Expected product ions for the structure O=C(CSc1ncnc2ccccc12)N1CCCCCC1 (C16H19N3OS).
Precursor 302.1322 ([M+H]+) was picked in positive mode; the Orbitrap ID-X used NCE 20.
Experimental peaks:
mass,rel. int. %,label
62.018,6,
98.096,6,C6H12N+
100.112,3,C6H14N+
126.091,4,C7H12NO+
131.060,13,C8H7N2+
156.084,3,C8H14NS+
203.027,26,C10H7N2OS+
302.132,100,C16H20N3OS+
